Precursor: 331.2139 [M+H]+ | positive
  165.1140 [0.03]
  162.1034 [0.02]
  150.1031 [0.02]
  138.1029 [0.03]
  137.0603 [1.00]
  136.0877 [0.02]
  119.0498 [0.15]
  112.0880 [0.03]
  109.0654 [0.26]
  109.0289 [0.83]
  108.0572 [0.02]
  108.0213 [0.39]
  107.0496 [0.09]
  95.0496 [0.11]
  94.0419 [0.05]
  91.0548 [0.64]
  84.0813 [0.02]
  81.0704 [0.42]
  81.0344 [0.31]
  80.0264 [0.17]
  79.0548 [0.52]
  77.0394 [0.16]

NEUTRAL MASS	330.2056
FORMULA	C18H26N4O2
FRAGMENTS	137.0603 C8H9O2+, 109.0654 C7H9O+, 109.0289 C6H5O2+, 91.0548 C7H7+, 81.0704 C6H9+, 81.0344 C5H5O+, 79.0548 C6H7+, 77.0394 C6H5+
GROUPS	amide, piperidine, furan
SMILES	CCCc1occc1C(=O)N1CCCCC1c1n[nH]c(C(C)C)n1
NAME	2-[5-(propan-2-yl)-1H-1,2,4-triazol-3-yl]-1-(2-propylfuran-3-carbonyl)piperidine
INSTRUMENT	Bruker timsTOF Pro 2
COLLISION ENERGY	60 eV
CCS	179.0
